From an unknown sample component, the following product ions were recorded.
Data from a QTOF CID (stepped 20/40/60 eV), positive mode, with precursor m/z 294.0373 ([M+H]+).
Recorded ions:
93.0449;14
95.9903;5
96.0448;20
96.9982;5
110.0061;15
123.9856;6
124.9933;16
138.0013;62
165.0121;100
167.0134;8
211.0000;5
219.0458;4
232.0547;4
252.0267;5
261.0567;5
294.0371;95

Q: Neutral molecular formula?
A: C12H11N3O2S2
Q: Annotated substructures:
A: thioether; thiophene; pyrimidine
Q: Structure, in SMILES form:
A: Cc1cc(CSc2nc3sccc3c(=O)n2C)no1
